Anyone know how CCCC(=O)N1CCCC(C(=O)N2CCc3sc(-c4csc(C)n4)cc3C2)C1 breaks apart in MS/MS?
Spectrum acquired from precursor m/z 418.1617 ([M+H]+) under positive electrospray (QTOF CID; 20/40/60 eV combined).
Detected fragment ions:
#mz | Height
84.0813 | 20
112.0764 | 33
135.0271 | 4
154.1236 | 10
178.9991 | 4
182.1184 | 20
187.0460 | 7
208.0257 | 16
220.0257 | 20
237.0522 | 17
348.1207 | 23
418.1631 | 100
Ion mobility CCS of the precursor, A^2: 194.2
